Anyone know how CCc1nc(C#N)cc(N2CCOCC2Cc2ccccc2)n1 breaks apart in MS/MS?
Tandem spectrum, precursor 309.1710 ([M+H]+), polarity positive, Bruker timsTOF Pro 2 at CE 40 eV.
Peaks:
94.0408 ... 22
115.0551 ... 13
117.0708 ... 34
120.0566 ... 39
133.0645 ... 6
134.0716 ... 7
148.0878 ... 32
172.0875 ... 18
173.0834 ... 23
175.0988 ... 100
187.0988 ... 35
188.1064 ... 41
217.1095 ... 18
309.1722 ... 24
Ion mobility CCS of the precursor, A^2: 171.6
